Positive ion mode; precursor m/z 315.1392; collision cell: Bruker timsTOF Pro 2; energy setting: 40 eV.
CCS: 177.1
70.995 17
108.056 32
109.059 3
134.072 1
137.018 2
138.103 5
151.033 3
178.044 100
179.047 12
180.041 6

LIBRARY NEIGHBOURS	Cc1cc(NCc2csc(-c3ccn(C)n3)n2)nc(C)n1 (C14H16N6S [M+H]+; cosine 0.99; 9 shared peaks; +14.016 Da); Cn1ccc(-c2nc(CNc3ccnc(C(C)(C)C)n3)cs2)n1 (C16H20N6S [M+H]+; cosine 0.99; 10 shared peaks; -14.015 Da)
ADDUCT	[M+H]+
NEUTRAL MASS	314.1314
FORMULA	C15H18N6S
GROUPS	pyrazole, thiazole, pyrimidine
SMILES	CC(C)c1cc(NCc2csc(-c3ccn(C)n3)n2)ncn1
